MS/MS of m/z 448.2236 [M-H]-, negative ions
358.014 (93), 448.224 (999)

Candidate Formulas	C26H31N3O4 (-1.3 ppm), C20H37Cl2N5O2 (-3.5 ppm), C19H28F5N7 (-3.9 ppm); 57 CHNOPSFCl formulas within 5 ppm
Formula	C26H31N3O4
Smiles	CCC(=O)Nc1ccc2c(c1)CN(C(=O)c1ccccc1OC)C(C(=O)N1CCCCC1)C2
Name	N-[2-(2-METHOXYBENZOYL)-3-(PIPERIDINE-1-CARBONYL)-1,2,3,4-TETRAHYDROISOQUINOLIN-7-YL]PROPANAMIDE
Instrument	Orbitrap ID-X
Collision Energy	NCE 20%
